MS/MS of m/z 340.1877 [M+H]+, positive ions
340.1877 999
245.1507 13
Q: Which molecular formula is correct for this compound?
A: C17H21N7O
Q: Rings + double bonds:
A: 11
Q: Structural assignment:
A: Cc1cc(CN2CC3CN(c4ccc5nnc(C)n5n4)CC3C2)on1
Q: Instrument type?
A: Orbitrap ID-X
Q: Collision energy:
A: NCE 20%
